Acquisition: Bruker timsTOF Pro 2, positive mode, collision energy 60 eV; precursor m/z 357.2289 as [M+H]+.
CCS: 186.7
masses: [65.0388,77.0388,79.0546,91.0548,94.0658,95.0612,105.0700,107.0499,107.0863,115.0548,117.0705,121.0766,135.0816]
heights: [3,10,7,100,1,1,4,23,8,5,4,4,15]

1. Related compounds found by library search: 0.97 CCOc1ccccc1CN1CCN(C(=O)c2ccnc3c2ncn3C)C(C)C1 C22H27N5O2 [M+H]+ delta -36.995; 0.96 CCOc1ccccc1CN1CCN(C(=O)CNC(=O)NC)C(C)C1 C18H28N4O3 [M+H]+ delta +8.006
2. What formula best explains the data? C20H28N4O2
3. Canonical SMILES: CCOc1ccccc1CNCC1CCC(=O)N(C)C1c1cnn(C)c1
